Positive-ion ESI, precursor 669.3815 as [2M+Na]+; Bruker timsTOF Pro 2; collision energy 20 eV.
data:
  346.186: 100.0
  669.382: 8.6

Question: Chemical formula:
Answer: C15H25N5O3
Question: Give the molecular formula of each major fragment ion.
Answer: 346.186 C15H25N5NaO3+
